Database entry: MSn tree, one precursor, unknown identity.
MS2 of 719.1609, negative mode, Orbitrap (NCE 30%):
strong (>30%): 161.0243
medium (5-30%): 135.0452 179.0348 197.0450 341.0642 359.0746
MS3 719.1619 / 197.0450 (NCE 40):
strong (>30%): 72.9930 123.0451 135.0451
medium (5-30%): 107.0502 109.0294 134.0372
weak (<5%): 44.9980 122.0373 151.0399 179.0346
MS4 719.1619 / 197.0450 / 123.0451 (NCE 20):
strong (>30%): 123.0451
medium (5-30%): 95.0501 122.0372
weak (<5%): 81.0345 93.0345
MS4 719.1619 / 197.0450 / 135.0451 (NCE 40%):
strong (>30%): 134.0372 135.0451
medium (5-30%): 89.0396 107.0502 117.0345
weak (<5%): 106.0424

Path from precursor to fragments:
C36H31O16-, minus C27H22O11 gives C9H9O5-, minus C2H2O3 gives C7H7O2-
C36H31O16-, minus C27H22O11 gives C9H9O5-, minus CH2O3 gives C8H7O2-
Question: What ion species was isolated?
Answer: [M-H]-
Question: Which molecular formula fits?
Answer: C36H32O16
Question: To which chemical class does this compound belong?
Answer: Lignans, neolignans and related compounds > Cyclobutane lignans
Question: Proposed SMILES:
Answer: C(=O)(OC(Cc1ccc(O)c(O)c1)C(=O)O)C1C(C(=O)OC(Cc2ccc(O)c(O)c2)C(=O)O)C(c2ccc(O)c(O)c2)C1c1ccc(O)c(O)c1
Question: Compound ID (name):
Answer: Sagerinic acid
